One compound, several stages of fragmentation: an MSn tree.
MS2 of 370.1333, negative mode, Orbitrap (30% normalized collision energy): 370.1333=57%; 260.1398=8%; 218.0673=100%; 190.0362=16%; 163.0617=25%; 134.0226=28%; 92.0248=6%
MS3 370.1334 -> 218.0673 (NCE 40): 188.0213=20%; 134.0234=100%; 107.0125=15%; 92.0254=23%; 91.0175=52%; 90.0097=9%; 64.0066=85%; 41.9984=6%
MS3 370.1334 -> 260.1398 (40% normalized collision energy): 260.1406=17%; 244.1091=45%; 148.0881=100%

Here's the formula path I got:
C18H20N5O2S- -(C9H12S)-> C9H8N5O2-
Adduct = [M-H]-
Formula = C18H21N5O2S
Smiles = C(C)Oc1nccn2c(CNC(=O)C3(c4cccs4)CCCC3)nnc12
